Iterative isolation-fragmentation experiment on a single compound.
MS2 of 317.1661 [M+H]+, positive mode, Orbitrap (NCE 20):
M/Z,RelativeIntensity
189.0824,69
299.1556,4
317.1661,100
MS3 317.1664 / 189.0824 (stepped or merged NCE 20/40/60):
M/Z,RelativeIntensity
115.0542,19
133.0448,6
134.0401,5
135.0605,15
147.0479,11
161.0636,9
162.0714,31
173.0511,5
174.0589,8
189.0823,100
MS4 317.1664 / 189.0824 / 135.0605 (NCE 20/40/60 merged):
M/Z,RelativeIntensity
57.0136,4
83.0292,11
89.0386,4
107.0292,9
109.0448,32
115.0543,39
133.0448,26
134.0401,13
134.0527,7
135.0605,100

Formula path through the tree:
C18H22FN2O2+, minus C7H12O2 gives C11H10FN2+, minus C2H2N2 gives C9H8F+
formula	C18H21FN2O2
smiles	OC1CCC(C(O)CC2c3c(F)cccc3-c3cncn32)CC1
